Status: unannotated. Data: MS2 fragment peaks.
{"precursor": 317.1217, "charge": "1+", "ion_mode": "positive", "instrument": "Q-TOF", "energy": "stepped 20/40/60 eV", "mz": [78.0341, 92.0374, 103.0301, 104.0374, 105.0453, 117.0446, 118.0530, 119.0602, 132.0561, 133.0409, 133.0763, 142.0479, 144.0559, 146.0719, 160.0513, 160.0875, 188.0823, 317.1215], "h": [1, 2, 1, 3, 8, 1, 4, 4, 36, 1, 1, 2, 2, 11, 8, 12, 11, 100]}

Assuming [M+H]+, what neutral mass results? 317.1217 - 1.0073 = 316.1144 Da.
formula_candidates=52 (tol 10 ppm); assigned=C16H14F2N4O; error=+2.7 ppm; rdbe=11
What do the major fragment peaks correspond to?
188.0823 C10H10N3O+, loss of C6H5F2N
160.0513 C8H6N3O+, loss of C8H9F2N
132.0561 C7H6N3+, loss of C9H9F2NO
119.0602 C7H7N2+, loss of C9H8F2N2O
118.0530 C7H6N2+, loss of C9H9F2N2O
104.0374 C6H4N2+, loss of C10H11F2N2O
Candidate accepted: CCN(CC(=O)Nc1c(F)cccc1F)c1ccc(C#N)nc1, C16H14F2N4O.
